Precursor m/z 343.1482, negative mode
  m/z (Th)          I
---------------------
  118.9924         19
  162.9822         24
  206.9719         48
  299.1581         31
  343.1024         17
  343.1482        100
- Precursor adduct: [M-H]-
- Which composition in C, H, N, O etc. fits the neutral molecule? C19H24N2O2S
- Note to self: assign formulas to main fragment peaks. 299.1581 C18H23N2S-
- Unsaturation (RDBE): 9
- SMILES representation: C1CCC(C)(C)C(NCc2csc(-c3cccc(C(=O)O)c3)n2)C1
- Which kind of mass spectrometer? Orbitrap ID-X
- CE: merged NCE 20/45/60
